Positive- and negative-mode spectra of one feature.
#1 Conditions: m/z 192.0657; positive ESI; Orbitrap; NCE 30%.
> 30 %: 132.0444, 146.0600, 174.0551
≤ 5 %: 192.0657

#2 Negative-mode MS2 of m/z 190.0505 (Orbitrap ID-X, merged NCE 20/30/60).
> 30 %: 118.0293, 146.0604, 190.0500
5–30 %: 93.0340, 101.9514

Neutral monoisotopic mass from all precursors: 191.0584 from 192.0657 as [M+H]+, 191.0578 from 190.0505 as [M-H]-.
Formula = C10H9NO3
Fragments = from the [M-H]- precursor, 146.0604 C9H8NO-; 118.0293 C7H4NO-
Smiles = c12ccccc1nc(CCC(=O)O)o2
